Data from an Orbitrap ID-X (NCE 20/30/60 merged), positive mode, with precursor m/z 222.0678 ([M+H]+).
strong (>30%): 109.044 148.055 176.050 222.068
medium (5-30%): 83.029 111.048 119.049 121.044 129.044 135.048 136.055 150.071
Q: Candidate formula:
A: C10H8FN3O2
Q: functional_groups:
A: carboxylic acid; benzene ring; aryl fluoride
Q: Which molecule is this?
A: 1-(3-fluoro-5-methylphenyl)-1H-1,2,3-triazole-4-carboxylic acid
Q: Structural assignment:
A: Cc1cc(F)cc(-n2cc(C(=O)O)nn2)c1
